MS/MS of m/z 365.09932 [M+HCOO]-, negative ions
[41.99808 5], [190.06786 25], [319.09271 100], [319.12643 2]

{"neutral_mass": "320.1006", "formula": "C13H18F2N2O3S", "fragments": "319.09271 C13H17F2N2O3S-, 41.99808 CNO-", "groups": "amide; alcohol; methoxy; thiazole", "smiles": "COCc1ncc(C(=O)NCC2(O)CCC(F)(F)CC2)s1", "instrument": "Orbitrap ID-X", "collision_energy": "NCE 20%"}
